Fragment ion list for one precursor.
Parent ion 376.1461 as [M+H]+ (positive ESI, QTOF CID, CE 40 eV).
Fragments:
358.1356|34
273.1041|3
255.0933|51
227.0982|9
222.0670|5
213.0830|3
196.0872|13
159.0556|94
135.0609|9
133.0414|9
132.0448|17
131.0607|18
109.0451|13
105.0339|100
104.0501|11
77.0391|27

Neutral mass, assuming [M+H]+: 376.1461 - 1.0073 = 375.1388 Da.
formula_candidates=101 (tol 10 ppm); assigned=C22H18FN3O2; error=+1.4 ppm; rdbe=15
Fragment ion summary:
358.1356 C22H17FN3O+, loss of water (H2O)
255.0933 C15H12FN2O+, loss of C7H7NO
159.0556 C9H7N2O+, loss of C13H12FNO
132.0448 C8H6NO+, loss of C14H13FN2O
131.0607 C8H7N2+, loss of C14H12FNO2
105.0339 C7H5O+, loss of C15H14FN3O; benzoyl
77.0391 C6H5+, loss of C16H14FN3O2; phenyl
Candidate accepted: O=C(Nc1ccc(NC(=O)C2CC2c2ccc(F)cc2)cn1)c1ccccc1, C22H18FN3O2.
